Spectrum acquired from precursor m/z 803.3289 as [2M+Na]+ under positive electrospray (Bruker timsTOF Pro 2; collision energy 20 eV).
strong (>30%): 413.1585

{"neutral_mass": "390.1692", "formula": "C22H22N4O3", "fragments": "413.1585 C22H22N4NaO3+"}
